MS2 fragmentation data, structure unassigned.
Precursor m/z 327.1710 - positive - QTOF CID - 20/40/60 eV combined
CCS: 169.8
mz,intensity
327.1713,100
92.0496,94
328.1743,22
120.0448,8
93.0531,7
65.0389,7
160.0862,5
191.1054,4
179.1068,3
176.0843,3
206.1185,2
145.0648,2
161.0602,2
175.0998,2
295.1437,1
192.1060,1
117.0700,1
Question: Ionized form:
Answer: [M+H]+
Question: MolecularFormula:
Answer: C19H22N2O3
Question: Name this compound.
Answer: 7,8-dimethoxy-3-(6-methylpyridine-2-carbonyl)-2,3,4,5-tetrahydro-1H-3-benzazepine
Question: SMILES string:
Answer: O=C(c1cccc(C)n1)N1CCc2cc(OC)c(OC)cc2CC1
